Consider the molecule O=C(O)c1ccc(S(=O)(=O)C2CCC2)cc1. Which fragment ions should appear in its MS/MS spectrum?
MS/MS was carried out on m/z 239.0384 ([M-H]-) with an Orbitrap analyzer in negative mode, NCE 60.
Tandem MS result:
+ (<5%): [91.0184 [C6H3O-], 195.0477 [C10H11O2S-]]
+++ (>30%): [63.9619 [O2S-], 119.0167 [C4H7O2S-], 139.9931 [C6H4O2S-]]
